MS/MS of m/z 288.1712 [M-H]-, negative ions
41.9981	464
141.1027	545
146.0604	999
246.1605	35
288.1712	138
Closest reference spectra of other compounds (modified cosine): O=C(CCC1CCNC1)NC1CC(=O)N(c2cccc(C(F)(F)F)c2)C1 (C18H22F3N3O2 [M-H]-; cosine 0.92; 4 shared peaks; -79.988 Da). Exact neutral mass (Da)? 289.1790. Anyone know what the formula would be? C16H23N3O2. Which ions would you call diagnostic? 41.9981 = cyanate. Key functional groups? amide, secondary amine, benzene ring, pyrrolidine. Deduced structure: NC(=O)C(Cc1ccccc1)NC(=O)CCC1CCNC1. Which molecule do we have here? 3-phenyl-2-[3-(pyrrolidin-3-yl)propanamido]propanamide. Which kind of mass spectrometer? Orbitrap ID-X. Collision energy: NCE 20/30/60 merged.
